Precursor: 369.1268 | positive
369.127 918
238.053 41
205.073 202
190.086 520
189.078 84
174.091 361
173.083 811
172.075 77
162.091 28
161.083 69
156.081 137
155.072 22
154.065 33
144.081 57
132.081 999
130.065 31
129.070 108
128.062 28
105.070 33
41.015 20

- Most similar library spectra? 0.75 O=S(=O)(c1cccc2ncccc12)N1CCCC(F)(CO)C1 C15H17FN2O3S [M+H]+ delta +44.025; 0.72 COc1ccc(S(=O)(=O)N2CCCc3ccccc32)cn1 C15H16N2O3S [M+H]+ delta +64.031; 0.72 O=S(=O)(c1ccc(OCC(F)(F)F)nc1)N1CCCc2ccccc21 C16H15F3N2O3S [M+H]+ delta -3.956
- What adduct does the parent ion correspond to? [M+H]+
- Exact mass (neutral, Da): 368.1195
- Molecular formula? C20H20N2O3S
- Determine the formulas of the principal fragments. 174.091 C11H12NO+, 173.083 C11H11NO+, 132.081 C9H10N+
- What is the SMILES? Cc1cc(=O)[nH]c2c(C)cc(S(=O)(=O)N3CCc4ccccc4C3)cc12
- Which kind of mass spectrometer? Orbitrap ID-X
- Which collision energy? merged NCE 20/45/60
